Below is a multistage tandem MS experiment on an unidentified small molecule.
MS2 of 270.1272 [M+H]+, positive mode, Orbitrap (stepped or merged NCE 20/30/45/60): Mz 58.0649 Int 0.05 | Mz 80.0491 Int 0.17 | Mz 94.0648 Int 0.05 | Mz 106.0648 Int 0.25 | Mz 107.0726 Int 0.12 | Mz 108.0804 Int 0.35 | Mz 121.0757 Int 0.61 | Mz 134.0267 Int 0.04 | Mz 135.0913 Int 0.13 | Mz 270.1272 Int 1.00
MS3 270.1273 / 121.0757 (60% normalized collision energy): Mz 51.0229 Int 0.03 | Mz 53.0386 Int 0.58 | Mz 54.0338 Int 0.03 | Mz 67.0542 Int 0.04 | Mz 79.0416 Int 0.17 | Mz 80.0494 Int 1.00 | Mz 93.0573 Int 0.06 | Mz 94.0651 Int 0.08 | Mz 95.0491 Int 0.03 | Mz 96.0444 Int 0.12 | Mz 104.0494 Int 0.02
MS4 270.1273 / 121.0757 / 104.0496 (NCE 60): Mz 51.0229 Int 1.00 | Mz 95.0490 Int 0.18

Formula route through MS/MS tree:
C12H20N3O2S+, minus C5H11NO2S gives C7H9N2+, minus H3N gives C7H6N+
Question: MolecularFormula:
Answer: C12H19N3O2S
Question: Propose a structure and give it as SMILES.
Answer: CC(c1cccnc1)N(C)S(=O)(=O)N1CCCC1
Question: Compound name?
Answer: N-methyl-N-[1-(pyridin-3-yl)ethyl]pyrrolidine-1-sulfonamide
